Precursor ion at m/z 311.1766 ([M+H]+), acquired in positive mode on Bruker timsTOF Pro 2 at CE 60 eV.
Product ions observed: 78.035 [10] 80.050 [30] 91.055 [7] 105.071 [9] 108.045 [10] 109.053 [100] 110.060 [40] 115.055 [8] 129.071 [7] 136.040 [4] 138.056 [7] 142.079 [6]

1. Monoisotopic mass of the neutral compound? 310.1681
2. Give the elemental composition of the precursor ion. C19H23N2O2+
3. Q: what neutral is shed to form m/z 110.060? C13H15NO
4. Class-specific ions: 91.055 = benzyl/tropylium
5. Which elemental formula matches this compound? C19H22N2O2
6. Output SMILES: Cc1ccccc1C1CC(C)N(C(=O)c2ccn(C)c(=O)c2)C1
